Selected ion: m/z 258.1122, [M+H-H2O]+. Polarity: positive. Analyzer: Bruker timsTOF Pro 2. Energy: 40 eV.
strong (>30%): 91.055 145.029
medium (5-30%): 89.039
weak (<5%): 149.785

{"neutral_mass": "275.1158", "formula": "C15H17NO4", "precursor_ion": "C15H16NO3+", "fragments": "145.029 C9H5O2+; 91.055 C7H7+; 89.039 C7H5+", "smiles": "COc1ccc(CNC(=O)C2CC=CC2)cc1C(=O)O"}
